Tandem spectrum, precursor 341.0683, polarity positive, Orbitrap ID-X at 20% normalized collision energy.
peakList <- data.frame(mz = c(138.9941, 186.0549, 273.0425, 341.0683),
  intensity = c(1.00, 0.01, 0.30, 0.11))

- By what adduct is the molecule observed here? [M+H]+
- Molecule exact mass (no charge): 340.0615
- State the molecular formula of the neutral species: C18H13ClN2O3
- What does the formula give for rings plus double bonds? 13
- Substructures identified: amide; benzene ring; furan; aryl chloride
- Compound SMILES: c1c(Cl)cccc1C(=O)N1N=C(c2ccco2)CC1c1ccco1
